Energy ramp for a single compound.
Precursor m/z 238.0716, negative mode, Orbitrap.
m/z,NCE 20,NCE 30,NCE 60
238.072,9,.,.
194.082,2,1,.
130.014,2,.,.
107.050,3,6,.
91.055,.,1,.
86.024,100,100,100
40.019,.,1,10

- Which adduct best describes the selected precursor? [M-H]-
- Which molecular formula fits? C11H13NO5
- Connectivity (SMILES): NC(C(=O)O)C(OCc1ccccc1)C(=O)O
- What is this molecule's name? Dl-tboa
